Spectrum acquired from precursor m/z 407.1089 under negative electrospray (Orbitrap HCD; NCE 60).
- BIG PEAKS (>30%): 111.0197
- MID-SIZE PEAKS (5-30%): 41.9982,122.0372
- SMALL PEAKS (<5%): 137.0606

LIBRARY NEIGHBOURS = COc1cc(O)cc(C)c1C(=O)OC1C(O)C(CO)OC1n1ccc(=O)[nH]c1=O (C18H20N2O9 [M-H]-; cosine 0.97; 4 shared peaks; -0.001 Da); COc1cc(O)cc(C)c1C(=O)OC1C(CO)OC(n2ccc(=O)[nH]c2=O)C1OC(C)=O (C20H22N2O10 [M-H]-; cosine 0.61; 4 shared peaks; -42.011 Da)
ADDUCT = [M-H]-
CANDIDATE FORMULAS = C9H26Cl2N10S2 (+0.3 ppm), C18H20N2O9 (-1.7 ppm), C10H22ClFN6O8 (-2.4 ppm), C14H16N8O7 (+4.9 ppm); 99 CHNOPSFCl formulas within 5 ppm
FORMULA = C18H20N2O9
PRECURSOR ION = C18H19N2O9-
FRAGMENTS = 137.0606 C8H9O2-, 122.0372 C7H6O2-, 111.0197 C4H3N2O2-, 41.9982 CNO-
CLASS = Pyrimidine nucleosides
NP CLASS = Carbohydrates; Nucleosides; Pyrimidine nucleos(t)ides
GROUPS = ester; phenol; alcohol; methoxy; benzene ring; pyrimidine
SMILES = COc1cc(O)cc(C)c1C(=O)OC1C(CO)OC(n2ccc(=O)[nH]c2=O)C1O
NAME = Kipukasin I
REPORTED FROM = Aspergillus versicolor
